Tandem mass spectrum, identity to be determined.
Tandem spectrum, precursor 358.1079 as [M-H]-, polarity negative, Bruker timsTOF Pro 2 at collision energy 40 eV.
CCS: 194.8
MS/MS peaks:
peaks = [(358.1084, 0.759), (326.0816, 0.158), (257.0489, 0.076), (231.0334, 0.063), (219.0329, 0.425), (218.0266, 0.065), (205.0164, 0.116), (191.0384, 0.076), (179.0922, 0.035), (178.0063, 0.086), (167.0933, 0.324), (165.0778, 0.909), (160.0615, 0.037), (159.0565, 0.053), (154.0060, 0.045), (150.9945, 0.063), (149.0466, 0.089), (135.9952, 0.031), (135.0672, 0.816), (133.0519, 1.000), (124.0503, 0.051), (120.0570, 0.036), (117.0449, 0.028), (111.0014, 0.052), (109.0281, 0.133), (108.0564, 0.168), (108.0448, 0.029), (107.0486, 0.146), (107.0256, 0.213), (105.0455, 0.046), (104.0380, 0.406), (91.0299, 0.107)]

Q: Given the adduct [M-H]-, what is the neutral mass? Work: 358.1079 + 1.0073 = 359.1152 Da.
Formula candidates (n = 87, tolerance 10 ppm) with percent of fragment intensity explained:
C12H15F2N7O4 -0.5 ppm, 100%
C17H18ClN5O2 +0.8 ppm, 99%
C16H18N5O3P +1.3 ppm, 100%
While C17H18ClN5O2 and C12H15F2N7O4 explain an equal share of the peaks, the assignment goes to C17H18ClN5O2 (+0.8 ppm, RDBE 11).
Going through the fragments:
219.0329 C11H8ClN2O-, loss of C6H9N3O
165.0778 C7H9N4O-, loss of C10H8ClNO
135.0672 C6H7N4-, loss of C11H10ClNO2
133.0519 C6H5N4-, loss of C11H12ClNO2
104.0380 C6H4N2-, loss of C11H13ClN3O2
The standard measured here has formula C17H18ClN5O2 and structure COC1CN(Cc2coc(-c3cccc(Cl)c3)n2)CC1c1c[nH]nn1.
